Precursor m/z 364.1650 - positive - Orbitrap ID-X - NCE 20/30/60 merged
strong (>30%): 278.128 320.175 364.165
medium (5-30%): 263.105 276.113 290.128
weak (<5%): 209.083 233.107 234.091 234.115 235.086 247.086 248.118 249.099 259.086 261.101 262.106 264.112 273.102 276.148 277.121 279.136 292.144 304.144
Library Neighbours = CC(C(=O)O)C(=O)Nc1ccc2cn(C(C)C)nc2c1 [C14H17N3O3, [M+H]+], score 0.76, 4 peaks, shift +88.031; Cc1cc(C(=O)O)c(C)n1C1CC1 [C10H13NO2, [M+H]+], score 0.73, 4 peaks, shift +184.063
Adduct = [M+H]+
Neutral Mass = 363.1583
Candidate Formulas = C21H21N3O3 (-1.6 ppm), C14H26FN5OS2 (+4.0 ppm), C18H22FN3O4 (-4.7 ppm), C14H26N3O6P (+5.0 ppm); 32 CHNOPSFCl formulas within 5 ppm
Formula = C21H21N3O3
Neutral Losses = CO2 (carbon dioxide) to 320.175
Class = Quinoline carboxylic acids
Groups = carboxylic acid, benzene ring, pyridine
Smiles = C1CC1n1cc(C(=O)O)c(=O)c2ccc(-c3cnc(NC)c(C)c3)c(C)c21
Name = Ozenoxacin
